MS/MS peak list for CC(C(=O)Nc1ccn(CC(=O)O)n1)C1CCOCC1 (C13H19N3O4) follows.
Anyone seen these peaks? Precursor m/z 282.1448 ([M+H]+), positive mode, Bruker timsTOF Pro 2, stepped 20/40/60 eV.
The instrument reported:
big peaks: 83.050 96.056 97.065 141.092 142.062
mid-size peaks: 95.086 113.097 122.035 220.109 264.135 282.146
CCS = 170.6
